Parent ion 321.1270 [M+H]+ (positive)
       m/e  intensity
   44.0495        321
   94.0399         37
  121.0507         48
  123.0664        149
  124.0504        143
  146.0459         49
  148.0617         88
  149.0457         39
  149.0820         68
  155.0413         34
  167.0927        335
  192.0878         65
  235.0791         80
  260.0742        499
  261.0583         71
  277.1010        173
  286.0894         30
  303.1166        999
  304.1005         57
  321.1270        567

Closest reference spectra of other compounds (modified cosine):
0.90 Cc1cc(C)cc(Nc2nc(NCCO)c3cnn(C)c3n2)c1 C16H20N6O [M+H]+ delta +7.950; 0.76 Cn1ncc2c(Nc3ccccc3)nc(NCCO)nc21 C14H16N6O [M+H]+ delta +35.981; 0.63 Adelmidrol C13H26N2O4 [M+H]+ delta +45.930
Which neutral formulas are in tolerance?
C14H14F2N6O (0.0 ppm), C15H22ClFO4 (+2.1 ppm), C13H21FN2O4S (-2.8 ppm), C11H21ClN6OS (+3.5 ppm), C14H25O4PS (-4.4 ppm); 30 CHNOPSFCl formulas within 5 ppm
What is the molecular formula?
C14H14F2N6O
Functional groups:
alcohol, aniline nitrogen, benzene ring, pyrazole, pyrimidine, aryl fluoride
Any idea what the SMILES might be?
Cn1ncc2c(NCCO)nc(Nc3ccc(F)c(F)c3)nc21
Which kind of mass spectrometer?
Orbitrap ID-X
Collision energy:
NCE 45
